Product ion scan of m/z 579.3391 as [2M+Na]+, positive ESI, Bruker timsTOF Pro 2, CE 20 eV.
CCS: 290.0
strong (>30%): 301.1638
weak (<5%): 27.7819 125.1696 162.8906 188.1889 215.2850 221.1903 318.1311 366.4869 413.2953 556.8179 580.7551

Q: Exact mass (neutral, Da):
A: 278.1743
Q: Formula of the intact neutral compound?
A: C14H22N4O2
Q: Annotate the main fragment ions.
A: 301.1638 C14H22N4NaO2+
Q: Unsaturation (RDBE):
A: 6
